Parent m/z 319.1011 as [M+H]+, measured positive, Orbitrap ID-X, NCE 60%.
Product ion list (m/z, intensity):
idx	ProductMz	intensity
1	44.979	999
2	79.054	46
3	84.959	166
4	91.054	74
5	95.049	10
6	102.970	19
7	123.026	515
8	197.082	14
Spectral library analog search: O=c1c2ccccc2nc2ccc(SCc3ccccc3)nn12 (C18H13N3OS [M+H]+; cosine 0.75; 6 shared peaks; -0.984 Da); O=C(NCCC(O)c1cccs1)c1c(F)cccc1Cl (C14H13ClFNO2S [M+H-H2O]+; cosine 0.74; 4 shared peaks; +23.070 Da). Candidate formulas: C10H15F5N4S (+0.2 ppm), C18H14N4S (-0.3 ppm), C8H19ClN4O7 (-1.3 ppm), C15H12F2N4O2 (+3.1 ppm); 34 CHNOPSFCl formulas within 5 ppm. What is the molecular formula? C18H14N4S. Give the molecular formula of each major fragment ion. 123.026 C7H7S+, 91.054 C7H7+, 79.054 C6H7+, 44.979 CHS+. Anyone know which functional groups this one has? thioether; benzene ring. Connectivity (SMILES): n1c(SCc2ccccc2)ccc2nnc(-c3ccccc3)n12.
